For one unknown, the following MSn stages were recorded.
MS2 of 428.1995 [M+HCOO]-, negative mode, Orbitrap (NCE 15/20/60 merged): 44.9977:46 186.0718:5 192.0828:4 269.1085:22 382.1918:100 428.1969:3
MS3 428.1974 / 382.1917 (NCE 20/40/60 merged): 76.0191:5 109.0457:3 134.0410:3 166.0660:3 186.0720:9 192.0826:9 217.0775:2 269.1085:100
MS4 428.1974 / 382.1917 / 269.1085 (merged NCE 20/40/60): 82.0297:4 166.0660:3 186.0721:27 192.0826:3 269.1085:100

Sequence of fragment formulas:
C23H27FN3O4-, minus CH2O2 gives C22H25FN3O2-, minus C3H12FNO2 gives C19H13N2-
Question: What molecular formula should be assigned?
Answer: C22H26FN3O2
Question: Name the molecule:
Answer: Losmapimod
Question: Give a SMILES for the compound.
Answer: O=C(NCC(C)(C)C)c1ccc(-c2cc(C(=O)NC3CC3)cc(F)c2C)nc1
